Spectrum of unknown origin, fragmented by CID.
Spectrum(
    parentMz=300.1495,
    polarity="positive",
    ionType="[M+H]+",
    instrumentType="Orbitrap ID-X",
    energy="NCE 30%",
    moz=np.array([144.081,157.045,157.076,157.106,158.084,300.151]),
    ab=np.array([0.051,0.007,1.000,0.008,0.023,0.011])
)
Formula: C20H17N3
Groups: secondary amine; benzene ring; pyridine
Smiles: c1ccc2nc(CNCc3ccc4ccccc4n3)ccc2c1
Name: bis(quinolylmethyl)amine
